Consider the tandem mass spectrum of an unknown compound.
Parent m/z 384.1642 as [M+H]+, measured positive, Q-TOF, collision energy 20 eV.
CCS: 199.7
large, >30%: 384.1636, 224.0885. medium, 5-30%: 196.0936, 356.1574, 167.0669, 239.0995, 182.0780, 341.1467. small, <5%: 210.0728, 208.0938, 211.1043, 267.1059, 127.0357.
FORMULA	C20H19F2N5O
SMILES	Cc1ccc(-c2nnn(CC(=O)N3CCC(c4c(F)cccc4F)C3)n2)cc1
